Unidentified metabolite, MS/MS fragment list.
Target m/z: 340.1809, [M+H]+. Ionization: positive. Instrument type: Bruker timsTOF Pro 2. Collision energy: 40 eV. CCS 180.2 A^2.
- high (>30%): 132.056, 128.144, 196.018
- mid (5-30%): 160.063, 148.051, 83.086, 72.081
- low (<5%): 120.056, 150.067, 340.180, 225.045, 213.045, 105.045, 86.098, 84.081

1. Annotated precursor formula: C15H26N5O2S+
2. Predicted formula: C15H25N5O2S
3. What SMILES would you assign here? CC(C)CC(CN(C)C)NS(=O)(=O)c1cnc2c(cnn2C)c1
